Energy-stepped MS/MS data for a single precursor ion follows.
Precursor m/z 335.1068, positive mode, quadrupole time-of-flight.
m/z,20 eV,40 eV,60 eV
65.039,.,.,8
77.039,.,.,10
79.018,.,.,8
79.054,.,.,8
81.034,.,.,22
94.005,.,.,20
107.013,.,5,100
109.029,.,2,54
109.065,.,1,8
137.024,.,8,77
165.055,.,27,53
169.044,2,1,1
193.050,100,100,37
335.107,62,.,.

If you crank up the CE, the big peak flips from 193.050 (C10H9O4+) to 107.013 (C6H3O2+).
{"adduct": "[M+H]+", "formula": "C16H18N2O4S", "smiles": "COc1cc(C(=O)Nc2nc(C(C)C)cs2)cc2c1OCCO2"}
